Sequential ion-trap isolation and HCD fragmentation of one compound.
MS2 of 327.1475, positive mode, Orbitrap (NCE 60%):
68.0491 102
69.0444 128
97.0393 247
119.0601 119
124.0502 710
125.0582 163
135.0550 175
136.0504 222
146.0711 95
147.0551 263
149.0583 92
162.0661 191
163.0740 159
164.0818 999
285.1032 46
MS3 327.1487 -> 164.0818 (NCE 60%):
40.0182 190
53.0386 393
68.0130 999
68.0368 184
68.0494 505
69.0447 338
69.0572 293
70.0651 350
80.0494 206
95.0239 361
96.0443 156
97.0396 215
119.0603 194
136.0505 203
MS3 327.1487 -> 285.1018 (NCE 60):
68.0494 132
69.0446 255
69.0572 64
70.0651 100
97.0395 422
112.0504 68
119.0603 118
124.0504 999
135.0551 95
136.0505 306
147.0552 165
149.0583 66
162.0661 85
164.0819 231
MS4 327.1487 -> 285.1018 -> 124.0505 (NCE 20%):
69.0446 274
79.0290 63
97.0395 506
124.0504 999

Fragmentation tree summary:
C14H23N4O3S+ -(C6H13NO2S)-> C8H10N3O+
C14H23N4O3S+ -(C3H6)-> C11H17N4O3S+ -(C6H11NO2S)-> C5H6N3O+
{"adduct": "[M+H]+", "formula": "C14H22N4O3S", "smiles": "CCCOc1nccnc1N1CCC(NS(=O)(=O)C2CC2)C1", "name": "N-[1-(3-PROPOXYPYRAZIN-2-YL)PYRROLIDIN-3-YL]CYCLOPROPANESULFONAMIDE"}
